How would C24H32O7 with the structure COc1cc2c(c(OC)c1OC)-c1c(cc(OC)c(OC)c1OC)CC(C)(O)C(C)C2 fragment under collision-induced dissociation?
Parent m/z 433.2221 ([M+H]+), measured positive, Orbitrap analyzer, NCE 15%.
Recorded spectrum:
>30%: 415.2122 [C24H31O6+]
5-30%: 384.1937 [C23H28O5+]
<5%: 359.1491 [C20H23O6+]	373.1651 [C21H25O6+]	346.1416 [C19H22O6+]	400.1886 [C23H28O6+]	347.1492 [C19H23O6+]
